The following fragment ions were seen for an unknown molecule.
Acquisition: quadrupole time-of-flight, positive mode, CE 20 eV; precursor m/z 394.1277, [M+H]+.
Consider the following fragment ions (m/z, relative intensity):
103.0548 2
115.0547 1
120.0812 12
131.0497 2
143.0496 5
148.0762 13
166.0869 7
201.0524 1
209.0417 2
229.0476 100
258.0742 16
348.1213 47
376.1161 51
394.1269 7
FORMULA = C20H18F3NO4
GROUPS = carboxylic acid, amide, benzene ring, trifluoromethyl
SMILES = O=C(O)C(CNC(=O)C1CC1c1ccccc1OC(F)(F)F)c1ccccc1
